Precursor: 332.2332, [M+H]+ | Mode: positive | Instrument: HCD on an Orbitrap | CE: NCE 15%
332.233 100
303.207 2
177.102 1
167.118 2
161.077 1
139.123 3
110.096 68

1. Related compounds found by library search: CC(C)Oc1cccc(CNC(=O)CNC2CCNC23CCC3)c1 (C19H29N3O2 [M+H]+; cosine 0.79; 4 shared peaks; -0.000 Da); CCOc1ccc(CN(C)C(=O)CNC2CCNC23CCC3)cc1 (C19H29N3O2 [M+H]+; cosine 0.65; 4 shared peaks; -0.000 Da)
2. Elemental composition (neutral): C19H29N3O2
3. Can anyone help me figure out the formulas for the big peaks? 110.096 C7H12N+
4. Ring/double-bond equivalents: 7
5. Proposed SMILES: CCOCc1ccc(CNC(=O)CNC2CCNC23CCC3)cc1
